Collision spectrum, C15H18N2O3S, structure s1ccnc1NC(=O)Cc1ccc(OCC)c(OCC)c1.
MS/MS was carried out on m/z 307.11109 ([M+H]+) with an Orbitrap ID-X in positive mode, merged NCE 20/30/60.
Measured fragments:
strong (>30%): 101.01660 123.04384
medium (5-30%): 151.07529 179.10675 307.11103
weak (<5%): 58.99475
